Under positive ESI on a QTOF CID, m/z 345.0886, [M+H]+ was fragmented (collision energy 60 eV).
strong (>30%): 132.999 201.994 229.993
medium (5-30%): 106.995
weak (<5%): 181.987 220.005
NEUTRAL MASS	344.0806
PRECURSOR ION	C15H16F3N2O2S+
FRAGMENTS	201.994 C8H3F3NS+, 132.999 C7H3NS+
FORMULA	C15H15F3N2O2S
RDBE	8
GROUPS	amide, alcohol, benzene ring, pyrrolidine, thiazole, trifluoromethyl
SMILES	O=C(c1cccc2sc(C(F)(F)F)nc12)N1CCC(CCO)C1
